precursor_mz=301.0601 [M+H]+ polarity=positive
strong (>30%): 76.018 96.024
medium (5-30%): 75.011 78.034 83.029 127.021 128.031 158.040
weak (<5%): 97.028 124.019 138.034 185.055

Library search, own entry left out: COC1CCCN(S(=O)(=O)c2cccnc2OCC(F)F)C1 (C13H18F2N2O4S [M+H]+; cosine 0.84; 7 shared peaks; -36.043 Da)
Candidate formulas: C13H8F4N2O2 (+2.1 ppm), C13H17ClN2S2 (+2.2 ppm), C17H13ClO3 (-8.3 ppm); 63 CHNOPSFCl formulas within 10 ppm
Molecular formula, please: C13H8F4N2O2
Fragmentation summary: 96.024 C5H3FN+; 83.029 C5H4F+; 78.034 C5H4N+; 76.018 C5H2N+; 75.011 C5HN+
Functional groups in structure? amide; phenol; benzene ring; pyridine; trifluoromethyl; aryl fluoride
Structure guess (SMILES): O=C(Nc1ccc(O)cc1F)c1cccnc1C(F)(F)F
Library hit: N-(2-fluoro-4-hydroxyphenyl)-2-(trifluoromethyl)pyridine-3-carboxamide
MS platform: Bruker timsTOF Pro 2
CE: 60 eV
Collision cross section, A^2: 161.6
